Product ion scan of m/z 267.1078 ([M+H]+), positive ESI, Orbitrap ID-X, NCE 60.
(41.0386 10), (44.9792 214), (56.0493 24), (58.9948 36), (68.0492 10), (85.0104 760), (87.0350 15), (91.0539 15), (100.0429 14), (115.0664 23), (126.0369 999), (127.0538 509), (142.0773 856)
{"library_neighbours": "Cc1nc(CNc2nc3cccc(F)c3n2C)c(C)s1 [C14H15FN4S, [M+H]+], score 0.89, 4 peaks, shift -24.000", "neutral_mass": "266.1001", "formula": "C12H15FN4S", "precursor_ion": "C12H16FN4S+", "fragments": "142.0773 C6H9FN3+, 126.0369 C6H8NS+", "smiles": "CCc1ncnc(NCc2sc(C)nc2C)c1F"}
